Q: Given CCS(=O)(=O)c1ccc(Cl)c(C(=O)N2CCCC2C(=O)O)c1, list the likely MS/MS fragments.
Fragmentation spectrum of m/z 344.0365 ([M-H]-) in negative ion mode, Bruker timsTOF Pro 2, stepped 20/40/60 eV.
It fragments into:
143.0379	2
143.0742	8
171.0685	11
186.0567	2	C11H8NO2-
235.0310	13	C11H9NO3S-
235.9933	6	C11H7ClNOS-
236.0395	11	C11H10NO3S-
264.0696	49	C13H14NO3S-
344.0366	100	C14H15ClNO5S-
